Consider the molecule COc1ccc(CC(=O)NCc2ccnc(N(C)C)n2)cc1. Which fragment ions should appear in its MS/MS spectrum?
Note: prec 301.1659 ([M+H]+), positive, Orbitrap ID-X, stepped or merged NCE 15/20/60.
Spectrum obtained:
44.0493/3.0
72.0805/6.9
91.0539/2.3
121.0646/58.2
124.0868/3.4
136.0868/10.8
137.0821/7.9
152.1056/20.5
153.1134/26.0
283.1554/3.6
301.1656/100.0
